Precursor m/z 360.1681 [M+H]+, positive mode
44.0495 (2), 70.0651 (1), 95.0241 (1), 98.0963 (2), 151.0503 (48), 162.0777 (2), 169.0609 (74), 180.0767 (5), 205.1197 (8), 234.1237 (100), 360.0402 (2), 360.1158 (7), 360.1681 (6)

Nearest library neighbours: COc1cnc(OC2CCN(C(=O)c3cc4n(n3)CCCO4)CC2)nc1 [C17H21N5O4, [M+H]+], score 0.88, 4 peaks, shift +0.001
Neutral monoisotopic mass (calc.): 359.1594
Formula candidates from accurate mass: C18H17N9 (+0.4 ppm), C14H28ClF2N3OS (-0.4 ppm), C11H27Cl2N7O2 (+1.4 ppm), C17H21N5O4 (+4.1 ppm), C15H23F2N5OS (+4.7 ppm); 30 CHNOPSFCl formulas within 5 ppm
Formula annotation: C17H21N5O4
Rings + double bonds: 10
Identify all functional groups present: amide; methoxy; piperidine; pyrazole
Annotation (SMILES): COc1cncc(OC2CCCN(C(=O)c3cc4n(n3)CCCO4)C2)n1
Instrument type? Orbitrap ID-X
Energy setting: stepped or merged NCE 20/30/60
